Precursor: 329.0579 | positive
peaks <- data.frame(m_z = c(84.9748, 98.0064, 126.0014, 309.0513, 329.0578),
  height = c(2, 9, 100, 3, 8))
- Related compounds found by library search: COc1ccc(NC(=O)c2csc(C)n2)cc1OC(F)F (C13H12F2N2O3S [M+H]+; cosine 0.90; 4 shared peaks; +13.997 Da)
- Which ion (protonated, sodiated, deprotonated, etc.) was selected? [M+H]+
- Chemical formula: C14H11F3N2O2S
- Neutral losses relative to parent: FH (hydrogen fluoride) to 309.0513
- Molecular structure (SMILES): Cc1nc(C(=O)N2CCOc3ccc(C(F)(F)F)cc32)cs1
- Chemical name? 4-(2-methyl-1,3-thiazole-4-carbonyl)-6-(trifluoromethyl)-3,4-dihydro-2H-1,4-benzoxazine
- Instrument: Bruker timsTOF Pro 2
- Collision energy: 20/40/60 eV combined
- Collision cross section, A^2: 166.1
